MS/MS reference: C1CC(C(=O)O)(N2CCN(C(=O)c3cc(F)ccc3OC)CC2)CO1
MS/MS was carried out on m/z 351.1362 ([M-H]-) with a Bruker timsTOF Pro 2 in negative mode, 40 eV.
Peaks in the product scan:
82.067   8, 95.031   100, 121.046   3, 123.025   7, 125.041   20, 151.020   7, 151.088   2, 176.052   11, 192.083   2, 194.062   6, 277.136   5, 289.137   2.
CCS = 181.0
